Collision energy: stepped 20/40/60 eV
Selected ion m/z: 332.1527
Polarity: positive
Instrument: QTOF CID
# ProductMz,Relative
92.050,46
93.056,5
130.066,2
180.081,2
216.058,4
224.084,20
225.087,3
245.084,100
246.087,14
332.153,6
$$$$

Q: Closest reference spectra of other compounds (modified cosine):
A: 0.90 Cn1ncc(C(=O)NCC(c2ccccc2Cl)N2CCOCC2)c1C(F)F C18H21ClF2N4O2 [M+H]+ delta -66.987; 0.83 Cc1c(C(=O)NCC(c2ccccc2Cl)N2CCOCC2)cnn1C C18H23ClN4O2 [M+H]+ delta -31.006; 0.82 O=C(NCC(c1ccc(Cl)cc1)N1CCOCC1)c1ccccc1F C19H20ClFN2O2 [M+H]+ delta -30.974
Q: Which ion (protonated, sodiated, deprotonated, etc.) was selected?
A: [M+H]+
Q: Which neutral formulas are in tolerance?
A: C18H22ClN3O (+0.9 ppm), C16H26FNOS2 (+4.3 ppm), C19H17N5O (+6.4 ppm); 44 CHNOPSFCl formulas within 10 ppm
Q: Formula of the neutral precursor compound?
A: C18H22ClN3O
Q: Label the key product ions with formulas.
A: 245.084 C14H14ClN2+, 224.084 C12H15ClNO+, 92.050 C6H6N+
Q: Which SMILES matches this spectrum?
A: Clc1ccccc1C(CNCc1cccnc1)N1CCOCC1
